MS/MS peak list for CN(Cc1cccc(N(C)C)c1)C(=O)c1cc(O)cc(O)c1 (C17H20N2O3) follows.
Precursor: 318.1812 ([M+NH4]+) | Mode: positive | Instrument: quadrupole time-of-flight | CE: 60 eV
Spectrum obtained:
strong (>30%): 105.0699 [C8H9+] 79.0545 [C6H7+] 103.0540 [C8H7+] 77.0391 [C6H5+]
medium (5-30%): 120.0585 135.0809
weak (<5%): 91.0538 [C7H7+] 102.0455 [C8H6+] 70.0647
